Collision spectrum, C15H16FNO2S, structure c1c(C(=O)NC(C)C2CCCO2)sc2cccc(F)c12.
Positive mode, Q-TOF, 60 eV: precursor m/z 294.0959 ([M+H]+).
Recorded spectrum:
strong (>30%): 178.9972 151.0020 107.0297
medium (5-30%): 109.0452
